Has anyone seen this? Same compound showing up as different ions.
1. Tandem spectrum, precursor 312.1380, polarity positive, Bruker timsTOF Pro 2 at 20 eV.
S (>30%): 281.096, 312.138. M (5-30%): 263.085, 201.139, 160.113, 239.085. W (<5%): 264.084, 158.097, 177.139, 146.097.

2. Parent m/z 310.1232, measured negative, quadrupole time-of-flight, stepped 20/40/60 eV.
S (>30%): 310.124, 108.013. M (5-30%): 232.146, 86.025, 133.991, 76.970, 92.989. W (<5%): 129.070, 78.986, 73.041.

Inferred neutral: 311.1307 from 312.1380 as [M+H]+; 311.1305 from 310.1232 as [M-H]-
{"formula": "C14H21N3O3S", "fragments": "from the [M-H]- precursor, 133.991 C3H4NO3S-; 129.070 C10H9-; 108.013 C2H6NO2S-; 92.989 CH3NO2S-; 76.970 CHO2S-", "smiles": "CNS(=O)(=O)CC(=O)N1CC(CN)C(c2ccccc2)C1"}
